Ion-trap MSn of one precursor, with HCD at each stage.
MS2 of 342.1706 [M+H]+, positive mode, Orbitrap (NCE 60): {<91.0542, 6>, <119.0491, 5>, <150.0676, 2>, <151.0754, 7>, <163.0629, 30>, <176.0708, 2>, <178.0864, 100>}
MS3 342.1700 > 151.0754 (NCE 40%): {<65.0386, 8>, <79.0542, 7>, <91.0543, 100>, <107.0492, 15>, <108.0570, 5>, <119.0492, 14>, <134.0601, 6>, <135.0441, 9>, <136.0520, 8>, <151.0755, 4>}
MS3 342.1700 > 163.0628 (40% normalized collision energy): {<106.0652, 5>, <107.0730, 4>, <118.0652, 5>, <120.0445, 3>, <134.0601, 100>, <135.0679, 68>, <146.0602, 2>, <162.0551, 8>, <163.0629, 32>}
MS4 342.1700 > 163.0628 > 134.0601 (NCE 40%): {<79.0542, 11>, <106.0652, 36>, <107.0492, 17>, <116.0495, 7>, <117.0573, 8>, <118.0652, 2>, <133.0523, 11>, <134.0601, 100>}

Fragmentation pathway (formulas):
C20H24NO4+ -(C11H13NO2)-> C9H11O2+
C20H24NO4+ -(C11H15O2)-> C9H9NO2+ -(CHO)-> C8H8NO+
Q: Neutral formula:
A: C20H23NO4
Q: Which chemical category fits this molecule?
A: Alkaloids and derivatives / Protoberberine alkaloids and derivatives
Q: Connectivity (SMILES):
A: COc1cc2c(cc1O)CCN1Cc3c(ccc(OC)c3OC)CC21
Q: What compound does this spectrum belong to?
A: (+)-Corypalmine
